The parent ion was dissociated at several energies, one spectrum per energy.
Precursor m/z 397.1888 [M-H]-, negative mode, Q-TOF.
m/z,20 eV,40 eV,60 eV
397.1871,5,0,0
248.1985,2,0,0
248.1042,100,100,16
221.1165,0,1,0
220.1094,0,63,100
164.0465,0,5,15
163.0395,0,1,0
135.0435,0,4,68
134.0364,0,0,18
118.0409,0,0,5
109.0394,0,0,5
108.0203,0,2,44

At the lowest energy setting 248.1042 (C12H14N3O3-) is the base peak; at the highest, 220.1094 (C11H14N3O2-) is.
{"formula": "C21H26N4O4", "smiles": "COc1ccc(C)cc1N1CC(C(=O)Nc2cnn(CC3CCCO3)c2)CC1=O"}
